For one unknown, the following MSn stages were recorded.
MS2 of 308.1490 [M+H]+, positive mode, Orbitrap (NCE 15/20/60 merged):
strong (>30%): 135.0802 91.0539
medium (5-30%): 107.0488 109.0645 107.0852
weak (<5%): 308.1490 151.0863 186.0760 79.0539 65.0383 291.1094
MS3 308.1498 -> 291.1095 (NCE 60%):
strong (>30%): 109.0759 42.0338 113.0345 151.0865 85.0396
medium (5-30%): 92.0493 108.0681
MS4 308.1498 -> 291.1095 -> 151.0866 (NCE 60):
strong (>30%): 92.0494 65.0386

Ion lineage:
C16H22NO5+ -(CH5)-> C15H17NO5+
1. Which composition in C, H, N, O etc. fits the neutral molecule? C16H21NO5
2. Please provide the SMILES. OC(=O)C1OC(C(=O)NCc2ccccc2OCC)CC1C
